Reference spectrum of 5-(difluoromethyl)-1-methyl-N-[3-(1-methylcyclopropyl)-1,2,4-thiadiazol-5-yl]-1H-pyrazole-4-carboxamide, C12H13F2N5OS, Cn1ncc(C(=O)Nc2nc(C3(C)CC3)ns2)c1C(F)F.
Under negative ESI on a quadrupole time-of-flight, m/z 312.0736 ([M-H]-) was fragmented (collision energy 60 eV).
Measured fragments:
(77.0153,39) / (90.0106,51) / (91.0294,27) (C5H3N2-) / (95.9788,46) / (104.0254,73) (C5H2N3-) / (105.0089,18) (C5HN2O-) / (111.0365,34) (C5H4FN2-) / (118.0056,28) / (122.9895,100) / (131.0123,29) / (131.0430,60) (C5H5F2N2-) / (132.0206,42) (C6H2N3O-)
CCS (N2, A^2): 171.6
